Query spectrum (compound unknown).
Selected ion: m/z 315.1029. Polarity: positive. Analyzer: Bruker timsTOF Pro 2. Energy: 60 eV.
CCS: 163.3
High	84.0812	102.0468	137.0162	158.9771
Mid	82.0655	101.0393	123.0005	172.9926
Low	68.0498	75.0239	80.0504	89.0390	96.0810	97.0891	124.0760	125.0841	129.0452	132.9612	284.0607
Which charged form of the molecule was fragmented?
[M+H]+
Proposed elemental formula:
C15H20Cl2N2O
Give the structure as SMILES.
Clc1c(Cl)cccc1CCC(=O)N1CCCC1CNC
